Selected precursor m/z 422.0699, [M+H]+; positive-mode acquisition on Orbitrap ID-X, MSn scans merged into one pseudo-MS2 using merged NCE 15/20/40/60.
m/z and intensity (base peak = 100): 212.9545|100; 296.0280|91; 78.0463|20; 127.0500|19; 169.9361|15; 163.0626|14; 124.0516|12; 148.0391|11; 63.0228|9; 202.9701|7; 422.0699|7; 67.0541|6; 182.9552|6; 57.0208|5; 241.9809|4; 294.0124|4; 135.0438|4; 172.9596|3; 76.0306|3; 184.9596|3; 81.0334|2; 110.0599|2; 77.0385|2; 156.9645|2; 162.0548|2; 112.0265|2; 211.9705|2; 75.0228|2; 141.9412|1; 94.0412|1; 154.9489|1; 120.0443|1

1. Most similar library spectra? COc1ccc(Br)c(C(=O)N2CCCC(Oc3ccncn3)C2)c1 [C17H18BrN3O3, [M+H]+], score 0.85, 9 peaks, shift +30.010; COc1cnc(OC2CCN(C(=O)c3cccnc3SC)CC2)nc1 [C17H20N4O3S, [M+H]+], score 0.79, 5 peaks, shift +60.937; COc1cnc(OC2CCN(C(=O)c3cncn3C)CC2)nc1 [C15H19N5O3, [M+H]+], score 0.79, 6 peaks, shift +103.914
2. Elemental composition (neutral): C18H20BrN3O4
3. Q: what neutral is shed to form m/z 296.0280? C5H6N2O2
4. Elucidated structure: COc1cnc(OC2CCN(C(=O)c3cc(OC)ccc3Br)CC2)nc1
